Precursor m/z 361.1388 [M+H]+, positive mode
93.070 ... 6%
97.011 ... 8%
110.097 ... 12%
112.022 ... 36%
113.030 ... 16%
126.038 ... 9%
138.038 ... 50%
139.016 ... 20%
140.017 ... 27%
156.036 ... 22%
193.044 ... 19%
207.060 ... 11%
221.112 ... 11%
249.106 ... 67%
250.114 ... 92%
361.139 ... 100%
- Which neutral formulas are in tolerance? C20H25O2PS (+0.7 ppm), C19H21FN2O2S (+2.1 ppm), C14H30ClO4PS (+6.7 ppm), C16H17FN6O3 (-8.6 ppm), C18H29ClOS2 (-9.2 ppm); 96 CHNOPSFCl formulas within 10 ppm
- Which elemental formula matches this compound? C19H21FN2O2S
- RDBE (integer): 10
- Structure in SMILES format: c1(OCc2nc(C)c(C(=O)NCC3(C4CC4)CC3)s2)ccc(F)cc1
- MS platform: Bruker timsTOF Pro 2
- Which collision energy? stepped 20/40/60 eV
- CCS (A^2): 195.2
